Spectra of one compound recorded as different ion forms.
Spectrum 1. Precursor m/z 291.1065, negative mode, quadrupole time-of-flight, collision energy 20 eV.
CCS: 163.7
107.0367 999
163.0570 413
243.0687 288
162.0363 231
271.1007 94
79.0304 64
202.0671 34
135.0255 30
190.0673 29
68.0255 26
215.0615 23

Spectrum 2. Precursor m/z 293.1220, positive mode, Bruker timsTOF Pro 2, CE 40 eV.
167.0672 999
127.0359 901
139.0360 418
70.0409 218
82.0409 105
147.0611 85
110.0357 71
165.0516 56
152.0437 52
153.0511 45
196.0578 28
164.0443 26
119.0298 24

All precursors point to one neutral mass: 292.1138 from 291.1065 as [M-H]-; 292.1147 from 293.1220 as [M+H]+.
Neutral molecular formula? C14H14F2N4O. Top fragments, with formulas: from the [M-H]- precursor, 271.1007 C14H12FN4O-; 243.0687 C12H8FN4O-; 202.0671 C12H9FNO-; 162.0363 C9H5FNO-; 107.0367 C4H3N4-. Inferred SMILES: O=C(Cn1ccnn1)NC1(c2ccc(F)cc2F)CCC1.
